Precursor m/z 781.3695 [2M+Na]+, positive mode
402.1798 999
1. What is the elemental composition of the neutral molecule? C22H25N3O3
2. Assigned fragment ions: 402.1798 C22H25N3NaO3+
3. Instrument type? Bruker timsTOF Pro 2
4. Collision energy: 60 eV
5. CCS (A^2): 274.1
